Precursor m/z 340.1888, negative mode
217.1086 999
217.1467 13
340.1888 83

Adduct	[M-H]-
Formula	C17H23N7O
Fragments	217.1086 C11H13N4O-
Smiles	CC(C)c1n[nH]c(CN2CCN(c3cccc4[nH]c(=O)[nH]c34)CC2)n1
Instrument	Orbitrap ID-X
Collision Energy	NCE 30%
